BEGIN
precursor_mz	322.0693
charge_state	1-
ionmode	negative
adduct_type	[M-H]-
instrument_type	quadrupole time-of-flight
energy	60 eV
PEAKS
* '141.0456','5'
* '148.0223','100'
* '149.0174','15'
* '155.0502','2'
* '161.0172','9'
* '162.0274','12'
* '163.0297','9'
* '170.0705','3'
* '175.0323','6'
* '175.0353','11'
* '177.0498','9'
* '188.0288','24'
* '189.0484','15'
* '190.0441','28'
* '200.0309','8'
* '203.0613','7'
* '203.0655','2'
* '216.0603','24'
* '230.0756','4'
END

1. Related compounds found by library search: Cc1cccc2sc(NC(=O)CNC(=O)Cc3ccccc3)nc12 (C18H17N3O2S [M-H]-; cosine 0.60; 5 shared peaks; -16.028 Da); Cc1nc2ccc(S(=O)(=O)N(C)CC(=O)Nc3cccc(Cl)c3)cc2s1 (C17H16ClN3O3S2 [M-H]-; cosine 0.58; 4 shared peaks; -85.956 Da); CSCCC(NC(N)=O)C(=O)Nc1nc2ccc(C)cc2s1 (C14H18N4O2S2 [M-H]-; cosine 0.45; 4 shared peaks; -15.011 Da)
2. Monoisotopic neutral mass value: 323.0762
3. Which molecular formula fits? C14H17N3O2S2
4. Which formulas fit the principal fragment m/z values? 216.0603 C11H10N3S-, 190.0441 C9H8N3S-, 188.0288 C9H6N3S-
5. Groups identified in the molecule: carboxylic acid; thioether; thiophene; pyrimidine
6. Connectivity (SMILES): CSCCC(Nc1ncnc2sc3c(c12)CCC3)C(=O)O
